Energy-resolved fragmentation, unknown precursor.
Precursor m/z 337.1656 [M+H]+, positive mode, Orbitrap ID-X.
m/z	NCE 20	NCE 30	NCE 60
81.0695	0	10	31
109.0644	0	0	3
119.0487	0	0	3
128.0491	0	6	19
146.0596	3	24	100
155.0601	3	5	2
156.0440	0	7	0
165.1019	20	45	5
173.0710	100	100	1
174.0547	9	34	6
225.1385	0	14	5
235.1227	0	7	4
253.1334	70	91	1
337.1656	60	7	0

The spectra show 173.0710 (C10H9N2O+) as the strongest signal at low energy, with 146.0596 (C9H8NO+) taking its place at high energy.
What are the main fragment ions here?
253.1334 C16H17N2O+, 225.1385 C15H17N2+, 173.0710 C10H9N2O+, 165.1019 C9H13N2O+, 146.0596 C9H8NO+, 128.0491 C9H6N+, 81.0695 C6H9+
Identify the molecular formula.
C19H20N4O2
Tentative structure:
Cc1noc(C2(NC(=O)c3ccc4ccccc4n3)CCCCC2)n1
